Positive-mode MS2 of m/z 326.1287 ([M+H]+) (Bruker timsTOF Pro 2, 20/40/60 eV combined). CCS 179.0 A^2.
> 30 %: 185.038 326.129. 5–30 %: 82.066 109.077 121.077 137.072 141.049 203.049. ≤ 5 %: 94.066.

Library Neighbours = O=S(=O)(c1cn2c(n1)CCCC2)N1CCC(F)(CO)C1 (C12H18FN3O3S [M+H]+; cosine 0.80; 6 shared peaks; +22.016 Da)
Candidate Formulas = C13H19N5O3S (+1.7 ppm), C14H12FN9 (+4.5 ppm), C13H16FN5O4 (+8.6 ppm); 45 CHNOPSFCl formulas within 10 ppm
Formula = C13H19N5O3S
Groups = sulfonamide, imidazole
Smiles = CC(C)(C)c1nc(NS(=O)(=O)c2cn3c(n2)CCCC3)no1
